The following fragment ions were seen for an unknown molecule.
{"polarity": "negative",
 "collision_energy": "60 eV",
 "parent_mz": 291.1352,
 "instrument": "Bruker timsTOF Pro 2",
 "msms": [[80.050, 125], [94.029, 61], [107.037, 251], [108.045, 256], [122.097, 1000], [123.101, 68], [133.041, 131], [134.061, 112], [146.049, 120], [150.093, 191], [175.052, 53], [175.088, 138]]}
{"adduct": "[M-H]-", "formula": "C15H20N2O4", "smiles": "CC(C)Cc1cc(C(=O)N2CCCC2C(=O)O)cc(O)n1"}
